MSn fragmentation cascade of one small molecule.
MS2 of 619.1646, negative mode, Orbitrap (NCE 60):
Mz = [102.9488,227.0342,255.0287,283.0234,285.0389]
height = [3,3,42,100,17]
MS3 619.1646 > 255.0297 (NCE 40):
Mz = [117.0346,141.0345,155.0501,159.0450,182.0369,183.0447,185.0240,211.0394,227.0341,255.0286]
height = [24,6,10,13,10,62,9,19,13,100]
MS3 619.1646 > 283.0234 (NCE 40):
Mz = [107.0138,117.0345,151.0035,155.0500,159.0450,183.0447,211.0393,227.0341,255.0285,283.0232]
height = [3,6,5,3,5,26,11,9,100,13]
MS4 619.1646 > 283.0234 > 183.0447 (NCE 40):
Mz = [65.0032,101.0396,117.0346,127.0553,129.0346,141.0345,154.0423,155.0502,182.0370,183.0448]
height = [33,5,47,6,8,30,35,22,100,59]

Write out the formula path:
C29H31O15- -(C15H24O10)-> C14H7O5-
C29H31O15- -(C14H24O9)-> C15H7O6-
Q: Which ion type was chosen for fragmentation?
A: [M-H]-
Q: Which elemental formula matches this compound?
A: C29H32O15
Q: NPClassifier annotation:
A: Shikimates and Phenylpropanoids > Flavonoids > Flavonols
Q: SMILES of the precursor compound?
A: CC(=O)OC1C(O)C(C)OC(Oc2c(-c3ccc(O)cc3)oc3cc(OC4OC(C)C(O)C(O)C4O)cc(O)c3c2=O)C1O
